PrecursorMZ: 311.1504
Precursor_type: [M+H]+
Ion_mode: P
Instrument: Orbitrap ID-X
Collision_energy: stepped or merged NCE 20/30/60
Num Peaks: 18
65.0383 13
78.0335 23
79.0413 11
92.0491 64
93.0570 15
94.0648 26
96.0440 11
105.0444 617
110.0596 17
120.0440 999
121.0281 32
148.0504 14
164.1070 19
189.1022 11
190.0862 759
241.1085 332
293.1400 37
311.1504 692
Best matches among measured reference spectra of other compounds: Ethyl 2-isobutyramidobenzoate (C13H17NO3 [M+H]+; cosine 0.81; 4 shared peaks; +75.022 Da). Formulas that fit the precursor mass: C9H20ClFN8O (-0.5 ppm), C17H18N4O2 (+0.5 ppm), C14H27FO2S2 (-1.7 ppm), C11H24Cl2N6 (-2.7 ppm); 17 CHNOPSFCl formulas within 5 ppm. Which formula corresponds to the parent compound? C17H18N4O2. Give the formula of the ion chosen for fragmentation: C17H19N4O2+. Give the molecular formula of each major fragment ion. 293.1400 C17H17N4O+; 241.1085 C13H13N4O+; 190.0862 C11H12NO2+; 120.0440 C7H6NO+; 105.0444 C6H5N2+; 92.0491 C6H6N+. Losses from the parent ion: H2O (water) to 293.1400. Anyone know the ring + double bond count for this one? 11. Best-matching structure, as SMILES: CCCC(=O)Nc1ccc(C(=O)NN=Cc2cccnc2)cc1.
